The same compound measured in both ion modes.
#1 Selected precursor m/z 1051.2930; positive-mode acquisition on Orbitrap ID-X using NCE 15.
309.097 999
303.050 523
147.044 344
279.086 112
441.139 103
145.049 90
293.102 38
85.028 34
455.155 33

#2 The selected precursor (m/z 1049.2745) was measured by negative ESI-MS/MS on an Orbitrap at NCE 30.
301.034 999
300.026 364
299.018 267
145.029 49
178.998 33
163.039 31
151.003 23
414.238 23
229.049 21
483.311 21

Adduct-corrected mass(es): 1050.2857 from 1051.2930 as [M+H]+; 1050.2818 from 1049.2745 as [M-H]-.
{"formula": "C47H54O27", "fragments": "from the [M-H]- precursor, 301.034 C15H9O7-; 300.026 C15H8O7-; 299.018 C15H7O7-; 163.039 C9H7O3-; 145.029 C9H5O2-", "class": "Phenylpropanoids and polyketides > Flavonoids > Flavonoid glycosides", "smiles": "CC1OC(OCC2OC(Oc3c(-c4ccc(O)c(O)c4)oc4cc(O)cc(O)c4c3=O)C(OC(=O)C=Cc3ccc(O)cc3)C(OC3OCC(O)C(O)C3O)C2O)C(O)C(OC2OC(CO)C(O)C(O)C2O)C1O", "name": "Camelliquercetiside A"}
